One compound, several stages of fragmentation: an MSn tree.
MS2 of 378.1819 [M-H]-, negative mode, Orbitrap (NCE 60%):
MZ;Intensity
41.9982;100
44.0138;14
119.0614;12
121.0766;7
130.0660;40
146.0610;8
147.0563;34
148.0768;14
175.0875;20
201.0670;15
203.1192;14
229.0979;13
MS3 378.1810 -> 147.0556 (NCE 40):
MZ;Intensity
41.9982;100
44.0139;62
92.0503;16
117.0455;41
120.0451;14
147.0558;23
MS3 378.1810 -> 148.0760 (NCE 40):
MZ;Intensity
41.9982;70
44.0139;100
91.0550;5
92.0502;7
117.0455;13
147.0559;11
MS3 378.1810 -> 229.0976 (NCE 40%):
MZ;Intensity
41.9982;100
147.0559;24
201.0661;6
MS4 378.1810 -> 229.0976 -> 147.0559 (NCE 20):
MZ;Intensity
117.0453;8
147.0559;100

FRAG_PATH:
C22H24N3O3- -(C14H17NO2)-> C8H7N2O-
C22H24N3O3- -(C13H14N2O2)-> C9H10NO-
C22H24N3O3- -(C9H11NO)-> C13H13N2O2- -(C5H6O)-> C8H7N2O-
Question: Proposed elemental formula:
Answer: C22H25N3O3
Question: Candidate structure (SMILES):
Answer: O=C(NCc1cccc(NC(=O)C2CCC2)c1)NC1c2ccccc2CC1O
